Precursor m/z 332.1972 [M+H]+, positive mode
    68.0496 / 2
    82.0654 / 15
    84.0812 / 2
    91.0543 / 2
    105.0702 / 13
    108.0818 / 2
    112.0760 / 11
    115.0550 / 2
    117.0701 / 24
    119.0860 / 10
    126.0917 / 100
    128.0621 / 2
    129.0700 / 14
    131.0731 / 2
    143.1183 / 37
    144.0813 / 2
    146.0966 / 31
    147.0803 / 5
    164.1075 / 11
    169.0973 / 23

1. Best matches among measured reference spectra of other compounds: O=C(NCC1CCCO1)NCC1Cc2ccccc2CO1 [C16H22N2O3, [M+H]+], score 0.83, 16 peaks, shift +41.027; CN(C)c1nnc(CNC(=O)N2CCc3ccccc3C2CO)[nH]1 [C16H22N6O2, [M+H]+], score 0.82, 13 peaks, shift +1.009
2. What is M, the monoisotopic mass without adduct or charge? 331.1896
3. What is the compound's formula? C18H25N3O3
4. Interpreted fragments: 169.0973 C8H13N2O2+, 146.0966 C10H12N+, 143.1183 C7H15N2O+, 126.0917 C7H12NO+, 117.0701 C9H9+
5. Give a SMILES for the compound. CN1CCC(CNC(=O)NCC2Cc3ccccc3CO2)CC1=O
6. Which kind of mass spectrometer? Bruker timsTOF Pro 2
7. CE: 40 eV
8. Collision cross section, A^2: 179.1
